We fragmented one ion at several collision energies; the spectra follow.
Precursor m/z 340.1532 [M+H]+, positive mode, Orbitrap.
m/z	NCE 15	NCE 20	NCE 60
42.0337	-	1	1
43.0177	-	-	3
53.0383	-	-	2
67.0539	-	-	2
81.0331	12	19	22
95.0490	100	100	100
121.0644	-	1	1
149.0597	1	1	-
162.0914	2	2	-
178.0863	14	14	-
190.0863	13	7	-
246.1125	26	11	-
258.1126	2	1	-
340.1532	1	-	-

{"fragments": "246.1125 C14H16NO3+; 190.0863 C11H12NO2+; 178.0863 C10H12NO2+; 95.0490 C6H7O+; 81.0331 C5H5O+", "formula": "C20H21NO4", "smiles": "Cc1cccc(OCC(=O)N(Cc2ccco2)Cc2ccc(C)o2)c1", "name": "N-(furan-2-ylmethyl)-N-[(5-methylfuran-2-yl)methyl]-2-(3-methylphenoxy)acetamide"}
